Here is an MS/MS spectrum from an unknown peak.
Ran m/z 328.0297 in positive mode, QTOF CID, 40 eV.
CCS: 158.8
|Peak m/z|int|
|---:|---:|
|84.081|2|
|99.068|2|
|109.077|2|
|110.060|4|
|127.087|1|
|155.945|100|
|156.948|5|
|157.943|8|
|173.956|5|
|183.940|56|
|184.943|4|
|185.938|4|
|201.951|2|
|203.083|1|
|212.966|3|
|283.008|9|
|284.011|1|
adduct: [M+H]+
formula: C12H14BrN3O3
smiles: NC(=O)C1(O)CCCN(C(=O)c2ncccc2Br)C1
name: 1-(3-bromopyridine-2-carbonyl)-3-hydroxypiperidine-3-carboxamide
